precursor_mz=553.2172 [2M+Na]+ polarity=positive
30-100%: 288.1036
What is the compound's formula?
C14H19NO2S
Give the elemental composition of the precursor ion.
C28H38N2NaO4S2+
MS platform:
Bruker timsTOF Pro 2
Collision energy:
20 eV
Collision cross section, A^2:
233.9
